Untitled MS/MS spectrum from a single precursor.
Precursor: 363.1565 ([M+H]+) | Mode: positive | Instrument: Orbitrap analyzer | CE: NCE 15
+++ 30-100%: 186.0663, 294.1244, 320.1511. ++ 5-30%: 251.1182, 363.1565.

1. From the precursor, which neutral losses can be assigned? CHNO (isocyanic acid) to 320.1511
2. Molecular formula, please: C19H18N6O2
3. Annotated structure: NC(=O)N1CCc2cc(NC(=O)c3ccccc3Cn3cncn3)ccc21
